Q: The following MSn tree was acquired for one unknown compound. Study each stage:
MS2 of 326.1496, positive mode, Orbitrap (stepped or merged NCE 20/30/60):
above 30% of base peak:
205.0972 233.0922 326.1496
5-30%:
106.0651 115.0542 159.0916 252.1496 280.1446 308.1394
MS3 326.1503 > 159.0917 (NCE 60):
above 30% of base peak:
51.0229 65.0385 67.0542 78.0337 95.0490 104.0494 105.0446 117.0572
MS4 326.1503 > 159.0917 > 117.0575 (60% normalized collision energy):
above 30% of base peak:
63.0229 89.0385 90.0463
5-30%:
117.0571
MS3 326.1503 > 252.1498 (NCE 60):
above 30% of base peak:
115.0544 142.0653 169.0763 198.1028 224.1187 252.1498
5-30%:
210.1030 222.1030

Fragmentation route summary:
C18H20N3O3+ -(C8H9NO3)-> C10H11N2+ -(C2H4N)-> C8H7N+
C18H20N3O3+ -(C2H2O3)-> C16H18N3+
adduct	[M+H]+
formula	C18H19N3O3
smiles	c1ccccc1NC(=O)C1CCCN(c2cccc(C(=O)O)n2)C1
